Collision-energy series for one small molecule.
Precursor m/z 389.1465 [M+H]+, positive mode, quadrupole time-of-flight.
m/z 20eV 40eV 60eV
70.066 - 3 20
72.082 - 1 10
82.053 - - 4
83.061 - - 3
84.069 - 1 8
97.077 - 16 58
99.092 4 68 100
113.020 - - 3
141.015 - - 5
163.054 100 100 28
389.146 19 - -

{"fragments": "99.092 C5H11N2+; 97.077 C5H9N2+; 72.082 C4H10N+; 70.066 C4H8N+", "formula": "C16H22F2N4O3S", "smiles": "CN1CCN(S(=O)(=O)N2CCN(C(=O)c3cc(F)ccc3F)CC2)CC1", "name": "1-{[4-(2,5-difluorobenzoyl)piperazin-1-yl]sulfonyl}-4-methylpiperazine"}
